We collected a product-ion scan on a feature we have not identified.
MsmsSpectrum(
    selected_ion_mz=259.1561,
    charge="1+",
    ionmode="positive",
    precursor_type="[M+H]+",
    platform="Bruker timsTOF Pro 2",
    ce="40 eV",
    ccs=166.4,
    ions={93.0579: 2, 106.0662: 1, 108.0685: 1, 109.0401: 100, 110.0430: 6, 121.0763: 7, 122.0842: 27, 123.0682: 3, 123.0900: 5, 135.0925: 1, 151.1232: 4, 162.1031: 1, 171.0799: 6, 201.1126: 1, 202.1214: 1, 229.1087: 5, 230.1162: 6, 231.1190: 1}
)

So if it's [M+H]+, the molecule itself is 259.1561 - 1.0073 = 258.1488 Da.
With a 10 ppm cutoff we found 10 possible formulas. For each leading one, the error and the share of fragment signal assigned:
C11H19FN4O2 -1.5 ppm, 81%
C6H20ClFN8 +1.8 ppm, 87%
C14H18N4O +3.0 ppm, 91%
Taking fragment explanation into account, C14H18N4O ranks highest (+3.0 ppm; RDBE 8).
Assigned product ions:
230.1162 C12H14N4O+, loss of C2H5
229.1087 C12H13N4O+, loss of C2H6
151.1232 C9H15N2+, loss of C5H4N2O
122.0842 C7H10N2+, loss of C7H9N2O
121.0763 C7H9N2+, loss of C7H10N2O
109.0401 C5H5N2O+, loss of C9H14N2
Confirmed: c1ccc(NC(=O)c2cc(C)n[nH]2)cc1N(C)CC (C14H18N4O).
